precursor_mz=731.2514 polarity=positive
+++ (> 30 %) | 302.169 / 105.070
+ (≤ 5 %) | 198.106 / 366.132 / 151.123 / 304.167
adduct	[2M+H]+
neutral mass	365.1232
formula	C17H23N3O2S2
precursor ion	C34H47N6O4S4+
fragments	198.106 C9H16N3S+, 105.070 C8H9+
rdbe	8
groups	sulfonamide, benzene ring
smiles	Cc1ccccc1CS(=O)(=O)Nc1nnc(CC2CCCCC2)s1
instrument	Bruker timsTOF Pro 2
collision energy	60 eV
ccs	265.6
